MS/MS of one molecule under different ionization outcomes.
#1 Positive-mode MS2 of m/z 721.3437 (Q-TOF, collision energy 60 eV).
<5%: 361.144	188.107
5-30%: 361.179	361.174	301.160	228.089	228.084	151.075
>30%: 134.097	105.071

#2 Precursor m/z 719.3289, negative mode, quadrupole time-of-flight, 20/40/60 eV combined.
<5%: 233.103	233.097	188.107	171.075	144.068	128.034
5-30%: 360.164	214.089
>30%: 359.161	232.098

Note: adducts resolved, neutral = 360.1682 from 721.3437 as [2M+H]+; 360.1681 from 719.3289 as [2M-H]-.
- Assigned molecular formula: C19H24N2O5
- Assigned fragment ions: from the [2M+H]+ precursor, 228.089 C10H14NO5+; 188.107 C12H14NO+; 151.075 C9H11O2+; 134.097 C9H12N+; 105.071 C8H9+
- Structure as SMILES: O=C(O)CC1CN(C(=O)C2CC(=O)N(CCc3ccccc3)C2)CCO1
